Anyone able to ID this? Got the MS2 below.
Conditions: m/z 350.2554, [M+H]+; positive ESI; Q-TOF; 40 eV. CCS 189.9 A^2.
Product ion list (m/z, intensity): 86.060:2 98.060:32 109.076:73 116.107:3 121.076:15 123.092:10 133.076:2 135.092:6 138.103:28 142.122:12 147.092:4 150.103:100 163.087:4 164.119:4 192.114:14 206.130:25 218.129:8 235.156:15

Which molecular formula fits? C18H31N5O2. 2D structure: Cc1c(C2CNCC2C(=O)NCCN2CCOC(C)(C)C2)cnn1C.
